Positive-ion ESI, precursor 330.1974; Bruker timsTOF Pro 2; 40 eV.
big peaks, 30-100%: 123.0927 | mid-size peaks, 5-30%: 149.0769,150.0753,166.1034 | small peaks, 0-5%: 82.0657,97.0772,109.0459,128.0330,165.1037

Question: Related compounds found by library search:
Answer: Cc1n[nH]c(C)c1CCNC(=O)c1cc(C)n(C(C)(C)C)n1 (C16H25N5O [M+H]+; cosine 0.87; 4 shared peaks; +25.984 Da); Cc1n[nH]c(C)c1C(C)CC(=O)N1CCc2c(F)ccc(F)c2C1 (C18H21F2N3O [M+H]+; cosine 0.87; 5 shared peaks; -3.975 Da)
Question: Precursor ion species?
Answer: [M+H]+
Question: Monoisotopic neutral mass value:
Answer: 329.1903
Question: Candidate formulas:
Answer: C19H24FN3O (-0.7 ppm), C10H27N5O7 (-2.8 ppm), C12H21F2N9 (+4.0 ppm), C12H29FN3O4P (+6.5 ppm), C15H30ClF2NO2 (-9.7 ppm); 24 CHNOPSFCl formulas within 10 ppm
Question: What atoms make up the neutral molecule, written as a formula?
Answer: C19H24FN3O
Question: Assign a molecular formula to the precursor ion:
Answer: C19H25FN3O+
Question: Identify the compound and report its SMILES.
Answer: Cc1n[nH]c(C)c1C(C)CC(=O)N1CCc2cc(F)ccc2C1C
